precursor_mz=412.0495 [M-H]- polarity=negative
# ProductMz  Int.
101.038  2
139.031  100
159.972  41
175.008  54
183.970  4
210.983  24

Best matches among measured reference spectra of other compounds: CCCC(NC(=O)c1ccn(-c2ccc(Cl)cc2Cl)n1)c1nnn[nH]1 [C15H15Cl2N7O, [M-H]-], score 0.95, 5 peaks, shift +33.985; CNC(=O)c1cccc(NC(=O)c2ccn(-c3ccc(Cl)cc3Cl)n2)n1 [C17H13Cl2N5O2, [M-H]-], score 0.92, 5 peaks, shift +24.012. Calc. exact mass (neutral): 413.0559. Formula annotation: C18H13Cl2N7O. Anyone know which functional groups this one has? amide; benzene ring; pyrazole; aryl chloride. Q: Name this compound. rel-1-(2,4-dichlorophenyl)-N-[(R)-phenyl(1H-1,2,3,4-tetrazol-5-yl)methyl]-1H-pyrazole-3-carboxamide. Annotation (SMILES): O=C(NC(c1ccccc1)c1nn[nH]n1)c1ccn(-c2ccc(Cl)cc2Cl)n1. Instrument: Bruker timsTOF Pro 2. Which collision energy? 60 eV. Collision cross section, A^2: 206.7.
